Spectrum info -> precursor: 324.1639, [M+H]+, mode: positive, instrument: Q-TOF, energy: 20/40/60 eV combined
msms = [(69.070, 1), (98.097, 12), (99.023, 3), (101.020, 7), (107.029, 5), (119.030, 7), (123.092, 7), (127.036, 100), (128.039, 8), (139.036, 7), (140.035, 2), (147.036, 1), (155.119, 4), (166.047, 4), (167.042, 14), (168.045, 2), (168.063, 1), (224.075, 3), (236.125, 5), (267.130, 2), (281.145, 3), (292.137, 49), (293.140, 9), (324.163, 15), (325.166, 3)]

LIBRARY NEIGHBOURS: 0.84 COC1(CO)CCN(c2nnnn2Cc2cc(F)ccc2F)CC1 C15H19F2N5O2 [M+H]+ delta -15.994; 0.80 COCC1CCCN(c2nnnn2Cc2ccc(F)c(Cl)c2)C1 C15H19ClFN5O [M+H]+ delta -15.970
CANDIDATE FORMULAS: C14H26FNO4S (-0.1 ppm), C15H19F2N5O (+2.7 ppm), C11H26N5O2PS (+6.6 ppm), C14H29NO3S2 (-7.0 ppm); 25 CHNOPSFCl formulas within 10 ppm
FORMULA: C15H19F2N5O
FRAGMENTS: 292.137 C14H16F2N5+; 127.036 C7H5F2+; 98.097 C6H12N+
NEUTRAL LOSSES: CH4O (methanol) to 292.137
SMILES: COC1CCN(c2nnnn2Cc2cc(F)ccc2F)CC1C
